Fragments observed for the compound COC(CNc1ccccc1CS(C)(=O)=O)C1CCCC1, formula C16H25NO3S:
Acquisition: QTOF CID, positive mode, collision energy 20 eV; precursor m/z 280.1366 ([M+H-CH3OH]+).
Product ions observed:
200.1440 100
280.1373 63
118.0655 14
132.0809 7
CCS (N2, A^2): 165.7
